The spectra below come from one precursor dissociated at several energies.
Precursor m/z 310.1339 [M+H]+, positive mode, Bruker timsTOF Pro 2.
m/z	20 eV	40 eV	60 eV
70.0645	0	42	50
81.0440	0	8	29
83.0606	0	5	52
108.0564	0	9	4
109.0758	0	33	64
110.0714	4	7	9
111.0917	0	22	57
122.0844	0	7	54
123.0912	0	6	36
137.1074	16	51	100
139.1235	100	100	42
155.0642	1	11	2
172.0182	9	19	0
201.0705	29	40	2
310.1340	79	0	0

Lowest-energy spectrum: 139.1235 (C8H15N2+) on top. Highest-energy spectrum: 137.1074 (C8H13N2+) on top.
Formula	C13H19N5O2S
Smiles	CCc1nn(C)c(CC)c1S(=O)(=O)Nc1nccc(C)n1
Name	3,5-diethyl-1-methyl-N-(4-methylpyrimidin-2-yl)-1H-pyrazole-4-sulfonamide
